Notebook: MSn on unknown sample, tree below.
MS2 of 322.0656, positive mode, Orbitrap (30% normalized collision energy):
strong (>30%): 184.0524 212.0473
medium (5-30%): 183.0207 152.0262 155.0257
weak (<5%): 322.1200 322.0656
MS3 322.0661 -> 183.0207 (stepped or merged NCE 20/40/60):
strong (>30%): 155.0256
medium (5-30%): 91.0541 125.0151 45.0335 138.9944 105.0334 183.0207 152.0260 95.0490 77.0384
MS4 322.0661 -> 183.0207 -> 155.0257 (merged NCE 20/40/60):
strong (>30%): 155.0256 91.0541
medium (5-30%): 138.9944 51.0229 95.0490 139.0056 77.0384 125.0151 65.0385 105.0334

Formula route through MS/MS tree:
C16H17ClNO2S+ -(C7H9NS)-> C9H8ClO2+ -(CO)-> C8H8ClO+
ADDUCT: [M+H]+
FORMULA: C16H16ClNO2S
CLASS: Carboxylic acids and derivatives / Amino acids, peptides, and analogues
SMILES: c1ccc(Cl)c(C(C(=O)OC)N2CCc3ccsc3C2)c1
